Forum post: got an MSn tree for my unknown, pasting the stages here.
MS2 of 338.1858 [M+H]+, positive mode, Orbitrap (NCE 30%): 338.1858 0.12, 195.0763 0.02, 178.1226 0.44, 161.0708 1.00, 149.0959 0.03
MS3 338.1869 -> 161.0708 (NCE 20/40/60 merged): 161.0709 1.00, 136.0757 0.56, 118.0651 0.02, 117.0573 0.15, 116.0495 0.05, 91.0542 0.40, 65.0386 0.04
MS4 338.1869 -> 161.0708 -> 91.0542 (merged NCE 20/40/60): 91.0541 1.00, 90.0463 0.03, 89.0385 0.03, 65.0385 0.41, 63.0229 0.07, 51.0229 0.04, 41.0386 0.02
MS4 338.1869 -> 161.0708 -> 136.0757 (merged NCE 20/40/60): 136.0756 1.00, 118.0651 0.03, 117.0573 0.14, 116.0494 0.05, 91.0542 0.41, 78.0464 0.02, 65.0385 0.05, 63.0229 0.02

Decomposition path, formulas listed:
C20H24N3O2+ -(C11H15NO)-> C9H9N2O+ -(C2H2N2O)-> C7H7+
{"formula": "C20H23N3O2", "smiles": "COc1ccc2c(c1)CCN(C(=O)Nc1ccc3c(n1)CCC3)CC2"}
